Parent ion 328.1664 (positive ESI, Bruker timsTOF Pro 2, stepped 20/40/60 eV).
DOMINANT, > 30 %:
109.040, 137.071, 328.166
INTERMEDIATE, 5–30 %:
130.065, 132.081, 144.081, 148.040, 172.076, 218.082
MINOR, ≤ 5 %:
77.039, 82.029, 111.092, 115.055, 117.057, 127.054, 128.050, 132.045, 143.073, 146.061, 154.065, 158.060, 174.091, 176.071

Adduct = [M+H]+
Formula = C18H21N3O3
Groups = carboxylic acid, amide, benzene ring, pyrazole
Smiles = CCn1ncc(C(=O)N2CCC(CC(=O)O)c3ccccc32)c1C
